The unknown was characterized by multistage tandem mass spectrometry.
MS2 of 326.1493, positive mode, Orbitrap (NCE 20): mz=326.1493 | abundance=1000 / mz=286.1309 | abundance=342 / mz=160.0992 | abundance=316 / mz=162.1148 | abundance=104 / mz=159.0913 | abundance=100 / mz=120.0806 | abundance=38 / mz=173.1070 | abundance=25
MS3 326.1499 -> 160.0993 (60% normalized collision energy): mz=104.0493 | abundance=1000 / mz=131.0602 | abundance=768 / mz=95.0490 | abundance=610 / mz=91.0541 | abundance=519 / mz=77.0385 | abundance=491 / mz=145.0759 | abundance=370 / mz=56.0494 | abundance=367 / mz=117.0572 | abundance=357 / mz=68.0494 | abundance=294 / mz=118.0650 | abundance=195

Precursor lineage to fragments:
C18H20N3O3+ -(C8H8NO3)-> C10H12N2+
- Adduct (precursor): [M+H]+
- Which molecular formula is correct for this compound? C18H19N3O3
- Proposed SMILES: N#CCOc1coc(CN2CCN(c3ccccc3)CC2)cc1=O
